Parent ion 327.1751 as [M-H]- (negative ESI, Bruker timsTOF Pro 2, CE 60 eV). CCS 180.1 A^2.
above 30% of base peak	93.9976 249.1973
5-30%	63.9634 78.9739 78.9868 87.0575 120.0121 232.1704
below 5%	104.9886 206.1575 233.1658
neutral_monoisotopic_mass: 328.1821
Composition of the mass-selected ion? C16H27N2O3S-
Q: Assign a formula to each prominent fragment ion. 249.1973 C15H25N2O-, 93.9976 CH4NO2S-, 78.9868 CH3O2S-, 78.9739 HNO2S-, 63.9634 O2S-
The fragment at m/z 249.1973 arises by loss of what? CH2O2S
What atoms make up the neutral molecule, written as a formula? C16H28N2O3S
Unsaturation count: 4
Annotated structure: CC(NS(C)(=O)=O)C(=O)NC(C)C12CC3CC(CC(C3)C1)C2
Known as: N-[1-(adamantan-1-yl)ethyl]-2-methanesulfonamidopropanamide
